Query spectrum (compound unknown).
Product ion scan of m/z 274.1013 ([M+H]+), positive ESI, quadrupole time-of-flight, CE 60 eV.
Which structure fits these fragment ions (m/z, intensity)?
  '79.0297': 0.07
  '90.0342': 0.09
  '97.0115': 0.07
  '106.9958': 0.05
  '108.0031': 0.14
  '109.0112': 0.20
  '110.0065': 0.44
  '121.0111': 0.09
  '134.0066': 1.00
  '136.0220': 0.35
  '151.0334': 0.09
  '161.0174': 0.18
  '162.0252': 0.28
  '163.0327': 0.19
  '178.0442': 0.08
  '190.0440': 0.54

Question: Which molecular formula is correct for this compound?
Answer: C14H15N3OS
Question: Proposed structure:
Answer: OC12CC1CCN(c1cc(-c3cccs3)ncn1)C2
